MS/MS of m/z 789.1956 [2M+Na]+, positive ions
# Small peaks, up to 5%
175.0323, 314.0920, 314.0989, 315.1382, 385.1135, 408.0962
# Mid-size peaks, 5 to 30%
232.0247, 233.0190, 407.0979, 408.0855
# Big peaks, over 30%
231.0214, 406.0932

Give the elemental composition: C20H18ClN3O3. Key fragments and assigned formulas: 231.0214 C13H8ClO2+. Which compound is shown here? 1-[4-(3-chlorophenoxy)benzoyl]-2-(1,2,4-oxadiazol-3-yl)piperidine. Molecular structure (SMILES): O=C(c1ccc(Oc2cccc(Cl)c2)cc1)N1CCCCC1c1ncon1. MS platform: Bruker timsTOF Pro 2. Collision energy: 60 eV. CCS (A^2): 276.2.
